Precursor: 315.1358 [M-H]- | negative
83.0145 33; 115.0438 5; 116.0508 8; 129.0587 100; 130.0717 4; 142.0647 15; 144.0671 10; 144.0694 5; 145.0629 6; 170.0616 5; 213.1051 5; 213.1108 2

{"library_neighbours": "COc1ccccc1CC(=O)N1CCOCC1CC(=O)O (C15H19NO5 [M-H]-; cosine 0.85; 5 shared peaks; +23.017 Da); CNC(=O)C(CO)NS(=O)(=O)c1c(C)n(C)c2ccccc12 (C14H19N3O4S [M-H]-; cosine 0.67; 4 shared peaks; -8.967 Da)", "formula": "C17H20N2O4", "fragments": "213.1051 C13H13N2O-, 170.0616 C11H8NO-, 144.0671 C6H10NO3-, 129.0587 C9H7N-, 116.0508 C8H6N-, 115.0438 C8H5N-, 83.0145 C4H3O2-", "groups": "carboxylic acid, amide, benzene ring, indole, morpholine", "name": "2-{4-[3-(1H-indol-5-yl)propanoyl]morpholin-3-yl}acetic acid", "smiles": "O=C(O)CC1COCCN1C(=O)CCc1ccc2[nH]ccc2c1", "instrument": "Bruker timsTOF Pro 2", "collision_energy": "60 eV", "ccs": "171.7"}
